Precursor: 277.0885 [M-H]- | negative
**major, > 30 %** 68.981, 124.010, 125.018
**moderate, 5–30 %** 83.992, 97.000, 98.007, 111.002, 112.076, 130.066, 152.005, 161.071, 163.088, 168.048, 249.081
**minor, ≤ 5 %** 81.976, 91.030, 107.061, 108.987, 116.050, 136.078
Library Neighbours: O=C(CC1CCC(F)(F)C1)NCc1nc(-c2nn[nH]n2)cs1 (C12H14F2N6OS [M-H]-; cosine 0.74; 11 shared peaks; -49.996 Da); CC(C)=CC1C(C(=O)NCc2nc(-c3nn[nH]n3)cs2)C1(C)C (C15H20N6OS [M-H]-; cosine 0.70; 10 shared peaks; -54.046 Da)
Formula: C11H14N6OS
Precursor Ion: C11H13N6OS-
Fragments: 125.018 C5H5N2S-; 124.010 C5H4N2S-; 112.076 C6H10NO-; 98.007 C4H4NS-; 68.981 C3HS-
Smiles: CC(C(=O)NCc1nc(-c2nn[nH]n2)cs1)C1CC1
Instrument: Bruker timsTOF Pro 2
Collision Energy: 40 eV
